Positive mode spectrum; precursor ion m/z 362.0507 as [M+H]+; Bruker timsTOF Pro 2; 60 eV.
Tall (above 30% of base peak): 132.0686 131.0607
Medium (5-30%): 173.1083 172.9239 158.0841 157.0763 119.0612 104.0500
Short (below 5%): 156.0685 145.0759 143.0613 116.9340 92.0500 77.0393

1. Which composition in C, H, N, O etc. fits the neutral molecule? C16H16BrN3O2
2. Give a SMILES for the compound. CCCC(NC(=O)c1ccc(Br)o1)c1nc2ccccc2[nH]1
3. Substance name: N-[1-(1H-1,3-benzodiazol-2-yl)butyl]-5-bromofuran-2-carboxamide
